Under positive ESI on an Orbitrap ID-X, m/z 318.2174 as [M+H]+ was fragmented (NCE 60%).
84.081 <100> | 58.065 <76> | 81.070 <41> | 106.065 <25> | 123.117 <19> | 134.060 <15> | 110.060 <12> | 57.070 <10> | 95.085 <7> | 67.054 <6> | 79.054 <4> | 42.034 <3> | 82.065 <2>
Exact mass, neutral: 317.2103
Formula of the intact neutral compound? C18H27N3O2
PRECURSOR_FORMULA: C18H28N3O2+
Structure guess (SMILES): N(C(=O)C(=O)NC1CC(C)(C)NC(C)(C)C1)c1ccc(C)cc1
